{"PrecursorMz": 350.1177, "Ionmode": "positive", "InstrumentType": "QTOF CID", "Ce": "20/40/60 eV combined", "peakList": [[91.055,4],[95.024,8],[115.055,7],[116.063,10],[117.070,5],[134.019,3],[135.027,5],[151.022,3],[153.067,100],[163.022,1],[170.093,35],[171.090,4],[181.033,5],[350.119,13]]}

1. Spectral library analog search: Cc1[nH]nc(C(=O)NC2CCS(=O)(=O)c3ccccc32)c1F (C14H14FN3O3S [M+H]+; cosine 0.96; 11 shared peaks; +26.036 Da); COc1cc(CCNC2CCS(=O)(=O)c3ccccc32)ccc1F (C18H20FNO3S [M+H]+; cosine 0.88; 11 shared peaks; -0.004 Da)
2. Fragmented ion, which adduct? [M+H]+
3. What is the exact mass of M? 349.1096
4. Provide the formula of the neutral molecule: C16H19N3O4S
5. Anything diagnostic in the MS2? 91.055 = benzyl/tropylium
6. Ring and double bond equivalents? 9
7. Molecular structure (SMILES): C(COC)n1ccc(C(=O)NC2CCS(=O)(=O)c3ccccc32)n1
